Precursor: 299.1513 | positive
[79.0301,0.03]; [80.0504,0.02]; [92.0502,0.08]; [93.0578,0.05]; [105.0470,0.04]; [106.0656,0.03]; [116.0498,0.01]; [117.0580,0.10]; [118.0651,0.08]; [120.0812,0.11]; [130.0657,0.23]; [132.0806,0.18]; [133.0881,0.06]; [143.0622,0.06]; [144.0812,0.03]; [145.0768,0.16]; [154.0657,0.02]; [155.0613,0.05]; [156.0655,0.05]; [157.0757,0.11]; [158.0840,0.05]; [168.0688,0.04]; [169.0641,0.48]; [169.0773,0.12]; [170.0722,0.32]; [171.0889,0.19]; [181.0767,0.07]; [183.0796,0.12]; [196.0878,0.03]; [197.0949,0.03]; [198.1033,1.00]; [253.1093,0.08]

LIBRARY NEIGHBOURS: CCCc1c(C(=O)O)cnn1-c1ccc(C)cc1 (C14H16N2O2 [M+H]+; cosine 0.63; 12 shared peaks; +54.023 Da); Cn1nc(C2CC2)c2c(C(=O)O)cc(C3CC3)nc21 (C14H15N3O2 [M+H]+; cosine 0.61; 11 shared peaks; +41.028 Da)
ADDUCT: [M+H]+
CANDIDATE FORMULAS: C13H27FO2S2 (+1.3 ppm), C16H18N4O2 (+3.5 ppm), C16H26OS2 (+5.1 ppm), C15H22O6 (+8.0 ppm); 29 CHNOPSFCl formulas within 10 ppm
FORMULA: C16H18N4O2
SMILES: C1CC(c2ccncc2)CN1c1cnc(C(=O)OCC)cn1
INSTRUMENT: Bruker timsTOF Pro 2
COLLISION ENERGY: 40 eV
CCS: 177.1
